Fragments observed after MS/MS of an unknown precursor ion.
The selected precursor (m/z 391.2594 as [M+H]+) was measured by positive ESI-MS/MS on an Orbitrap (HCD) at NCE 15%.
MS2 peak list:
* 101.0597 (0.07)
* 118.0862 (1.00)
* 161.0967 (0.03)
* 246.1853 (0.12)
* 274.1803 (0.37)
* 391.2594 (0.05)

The [M+H]+ assignment implies a neutral mass of 391.2594 - 1.0073 = 390.2521 Da.
Candidates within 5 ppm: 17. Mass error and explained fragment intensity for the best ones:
C22H34N2O4 +0.7 ppm, 100%
C15H34N8O2S -1.1 ppm, 90%
C16H35N6O3P +3.3 ppm, 90%
C15H31FN8O3 +4.6 ppm, 98%
Looks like C22H34N2O4 is the answer: fragments fit, +0.7 ppm, RDBE 7.
Fragment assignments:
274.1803 C17H24NO2+, loss of C5H11NO2
246.1853 C16H24NO+, loss of C6H11NO3
161.0967 C11H13O+, loss of C11H22N2O3
118.0862 C5H12NO2+, loss of C17H23NO2
101.0597 C5H9O2+, loss of C17H26N2O2
The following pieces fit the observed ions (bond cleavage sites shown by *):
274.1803 *C(=O)C(CC(C)C)NC(=O)c1ccc(C(C)(C)C)cc1
246.1853 *C(CC(C)C)NC(=O)c1ccc(C(C)(C)C)cc1
161.0967 *C(=O)c1ccc(C(C)(C)C)cc1
118.0862 *NCCCC(=O)OC
The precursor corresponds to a C22H34N2O4 species with structure COC(=O)CCCNC(=O)C(CC(C)C)NC(=O)c1ccc(C(C)(C)C)cc1.
The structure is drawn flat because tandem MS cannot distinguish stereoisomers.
